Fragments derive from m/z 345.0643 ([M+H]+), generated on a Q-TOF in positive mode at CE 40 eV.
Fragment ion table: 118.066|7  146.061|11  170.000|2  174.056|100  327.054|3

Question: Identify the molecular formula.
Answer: C17H13ClN2O4
Question: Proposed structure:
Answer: O=C1CCc2cc(C(=O)Nc3ccc(Cl)c(C(=O)O)c3)ccc2N1
